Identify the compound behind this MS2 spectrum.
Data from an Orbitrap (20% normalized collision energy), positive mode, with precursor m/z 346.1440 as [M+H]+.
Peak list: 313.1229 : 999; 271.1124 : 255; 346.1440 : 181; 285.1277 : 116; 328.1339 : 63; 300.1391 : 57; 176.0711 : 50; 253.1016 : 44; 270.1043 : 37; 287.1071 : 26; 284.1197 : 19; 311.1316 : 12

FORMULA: C22H19NO3
NAME: HDAC8-IN-1
SMILES: O=C(C=Cc1ccc(OC)cc1-c1ccc(-c2ccccc2)cc1)NO
